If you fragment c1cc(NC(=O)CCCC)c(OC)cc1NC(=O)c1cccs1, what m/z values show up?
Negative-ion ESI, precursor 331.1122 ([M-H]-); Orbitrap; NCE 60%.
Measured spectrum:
82.9954 100 C4H3S-
175.0139 44
148.0270 35
215.0815 10 C12H11N2O2-
149.0348 5
120.0322 5
231.0223 4 C11H7N2O2S-
41.9980 4 CNO-
